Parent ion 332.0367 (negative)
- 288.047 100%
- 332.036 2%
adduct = [M-H]-
formula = C13H16ClNO5S
smiles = Cc1cccc(Cl)c1S(=O)(=O)N1CCOCC1CC(=O)O
name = 2-[4-(2-chloro-6-methylbenzenesulfonyl)morpholin-3-yl]acetic acid
instrument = Bruker timsTOF Pro 2
collision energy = 20 eV
ccs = 168.2
